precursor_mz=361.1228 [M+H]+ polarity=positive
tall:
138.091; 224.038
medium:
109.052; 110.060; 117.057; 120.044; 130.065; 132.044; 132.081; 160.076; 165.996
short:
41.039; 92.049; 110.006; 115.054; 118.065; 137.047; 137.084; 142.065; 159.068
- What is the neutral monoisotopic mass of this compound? 360.1144
- Composition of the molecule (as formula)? C18H20N2O4S
- What's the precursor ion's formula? C18H21N2O4S+
- Main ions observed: 224.038 C10H10NO3S+, 165.996 C7H4NO2S+, 138.091 C8H12NO+
- Which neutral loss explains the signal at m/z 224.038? C8H11NO
- Any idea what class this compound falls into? Anilides
- What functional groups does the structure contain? amide, aniline nitrogen, sulfonamide, benzene ring
- Structure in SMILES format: CCOc1ccccc1NC(=O)c1ccccc1NS(=O)(=O)C1CC1
- Instrument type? Orbitrap ID-X
- CE: stepped or merged NCE 15/20/60
